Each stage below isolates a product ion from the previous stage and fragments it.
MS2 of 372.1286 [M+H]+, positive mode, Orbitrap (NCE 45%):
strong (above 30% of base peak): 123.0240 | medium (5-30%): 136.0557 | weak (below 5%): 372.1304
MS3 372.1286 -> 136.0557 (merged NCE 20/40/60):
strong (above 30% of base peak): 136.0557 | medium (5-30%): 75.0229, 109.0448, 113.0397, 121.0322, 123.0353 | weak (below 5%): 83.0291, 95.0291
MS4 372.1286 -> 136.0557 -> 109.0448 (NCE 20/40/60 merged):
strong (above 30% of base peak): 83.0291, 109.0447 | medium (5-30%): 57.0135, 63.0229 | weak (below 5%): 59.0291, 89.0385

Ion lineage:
C18H19FN5OS+ -(C10H12N4OS)-> C8H7FN+ -(CHN)-> C7H6F+
What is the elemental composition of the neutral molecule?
C18H18FN5OS
Give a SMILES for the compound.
CC(C)Nc1cc(-c2csc(N(C)C(=O)c3ccc(F)cc3)n2)ncn1
Name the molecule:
FITM
